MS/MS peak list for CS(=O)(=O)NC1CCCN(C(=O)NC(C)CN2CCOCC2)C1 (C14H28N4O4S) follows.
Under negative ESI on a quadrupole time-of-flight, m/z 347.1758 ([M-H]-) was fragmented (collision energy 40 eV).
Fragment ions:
m/z (Th),intensity
177.0701,100
162.0470,5
93.9971,7
CCS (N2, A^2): 179.0
